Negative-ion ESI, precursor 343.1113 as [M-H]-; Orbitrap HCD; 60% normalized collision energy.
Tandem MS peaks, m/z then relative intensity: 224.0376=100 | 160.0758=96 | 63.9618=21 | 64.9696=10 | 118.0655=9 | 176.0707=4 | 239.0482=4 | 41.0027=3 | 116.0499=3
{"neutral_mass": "344.1195", "precursor_ion": "C18H19N2O3S-", "fragments": "224.0376 C10H10NO3S-, 160.0758 C10H10NO-, 63.9618 O2S-", "formula": "C18H20N2O3S", "rdbe": "10", "groups": "amide; sulfonamide; benzene ring", "smiles": "CC(=O)N1CCc2cc(S(=O)(=O)NC(C)c3ccccc3)ccc21"}
